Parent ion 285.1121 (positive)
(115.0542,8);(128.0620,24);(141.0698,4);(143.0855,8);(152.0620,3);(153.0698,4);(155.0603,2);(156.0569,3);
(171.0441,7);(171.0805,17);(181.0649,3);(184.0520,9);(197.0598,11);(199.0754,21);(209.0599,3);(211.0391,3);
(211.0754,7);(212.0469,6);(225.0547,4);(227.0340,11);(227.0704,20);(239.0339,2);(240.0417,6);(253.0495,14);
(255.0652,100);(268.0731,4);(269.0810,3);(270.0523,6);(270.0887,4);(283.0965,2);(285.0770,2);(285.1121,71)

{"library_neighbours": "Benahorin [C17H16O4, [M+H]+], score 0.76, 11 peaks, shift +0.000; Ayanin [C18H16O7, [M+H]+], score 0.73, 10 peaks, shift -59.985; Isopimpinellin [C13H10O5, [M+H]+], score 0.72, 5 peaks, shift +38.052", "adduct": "[M+H]+", "neutral_mass": "284.1049", "formula": "C17H16O4", "fragments": "255.0652 C15H11O4+, 240.0417 C14H8O4+, 227.0704 C14H11O3+, 212.0469 C13H8O3+, 211.0754 C14H11O2+, 199.0754 C13H11O2+, 197.0598 C13H9O2+, 171.0441 C11H7O2+", "name": "Furopinnarin", "smiles": "c12oc(=O)ccc1c(OC)c1ccoc1c2C(C)(C)C=C", "instrument": "Orbitrap ID-X, MSn scans merged into one pseudo-MS2", "collision_energy": "stepped or merged NCE 20/40/45/60"}
